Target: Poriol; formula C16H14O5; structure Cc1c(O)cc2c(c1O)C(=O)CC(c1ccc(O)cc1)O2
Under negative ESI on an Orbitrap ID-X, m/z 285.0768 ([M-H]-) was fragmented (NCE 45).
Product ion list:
m/z = 119.0496; 165.0185; 121.0289; 79.0184; 93.0340; 97.0289; 77.0391; 191.0342; 179.0342; 285.0761; 137.0238; 183.0291; 65.0027; 145.0288
rel. int. = 100; 74; 45; 25; 12; 10; 9; 8; 7; 5; 3; 3; 3; 2
label = C8H7O-; C8H5O4-; C7H5O2-; C5H3O-; C6H5O-; C5H5O2-; C6H5-; C10H7O4-; C9H7O4-; C16H13O5-; C7H5O3-; -; -; C9H5O2-
